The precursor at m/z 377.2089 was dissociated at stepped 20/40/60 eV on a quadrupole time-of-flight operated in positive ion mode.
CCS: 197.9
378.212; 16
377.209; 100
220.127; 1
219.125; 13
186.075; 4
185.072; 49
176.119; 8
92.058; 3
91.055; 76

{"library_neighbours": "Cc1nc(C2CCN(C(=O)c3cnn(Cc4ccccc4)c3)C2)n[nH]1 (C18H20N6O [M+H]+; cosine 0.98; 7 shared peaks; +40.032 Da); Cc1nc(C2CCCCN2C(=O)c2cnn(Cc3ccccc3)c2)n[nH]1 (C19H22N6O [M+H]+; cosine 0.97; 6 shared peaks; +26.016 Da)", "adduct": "[M+H]+", "neutral_mass": "376.2012", "candidate_formulas": "C21H24N6O (+1.2 ppm), C15H26F2N6O3 (-4.8 ppm), C17H29F5O3 (-5.5 ppm), C16H32F3O4P (+6.9 ppm), C21H29FN2OS (+8.4 ppm); 61 CHNOPSFCl formulas within 10 ppm", "formula": "C21H24N6O", "fragments": "219.125 C11H15N4O+; 185.072 C11H9N2O+; 176.119 C10H14N3+; 91.055 C7H7+", "smiles": "O=C(c1cnn(Cc2ccccc2)c1)N1CCCC(c2nnc3n2CCC3)C1"}
